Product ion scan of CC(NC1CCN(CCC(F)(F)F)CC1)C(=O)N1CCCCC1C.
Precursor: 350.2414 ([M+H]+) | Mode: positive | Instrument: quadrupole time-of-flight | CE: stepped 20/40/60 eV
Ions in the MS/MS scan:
77.020 : 5 (C3H3F2+); 84.081 : 5 (C5H10N+); 98.097 : 3 (C6H12N+); 100.113 : 9 (C6H14N+); 124.038 : 14 (C4H5F3N+); 126.053 : 5 (C4H7F3N+); 152.069 : 90 (C6H9F3N+); 178.085 : 30 (C8H11F3N+); 180.100 : 62 (C8H13F3N+); 223.142 : 30 (C10H18F3N2+); 350.243 : 100 (C17H31F3N3O+)
